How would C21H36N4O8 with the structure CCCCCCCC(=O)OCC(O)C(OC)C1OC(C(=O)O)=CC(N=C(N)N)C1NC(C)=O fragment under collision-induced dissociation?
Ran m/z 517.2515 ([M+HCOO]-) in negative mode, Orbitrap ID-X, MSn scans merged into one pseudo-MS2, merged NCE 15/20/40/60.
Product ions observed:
# m/z	I(rel)	Annotation
94.0407	0.07	C4H4N3-
143.1073	1.00	C8H15O2-
191.0933	0.23	C9H11N4O-
235.0831	0.21	C10H11N4O3-
309.1196	0.07
327.1302	0.37
345.1407	0.07	C13H21N4O7-
471.2447	0.57	C21H35N4O8-
